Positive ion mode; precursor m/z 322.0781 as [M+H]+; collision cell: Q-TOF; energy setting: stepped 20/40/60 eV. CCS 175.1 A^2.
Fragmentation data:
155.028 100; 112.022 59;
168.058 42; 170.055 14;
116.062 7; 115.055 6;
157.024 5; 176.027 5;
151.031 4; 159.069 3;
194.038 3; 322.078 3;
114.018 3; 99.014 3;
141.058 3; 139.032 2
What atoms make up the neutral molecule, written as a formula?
C15H16ClN3OS
In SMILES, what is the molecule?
O=C(NCCc1nccs1)N1CCc2c(Cl)cccc2C1
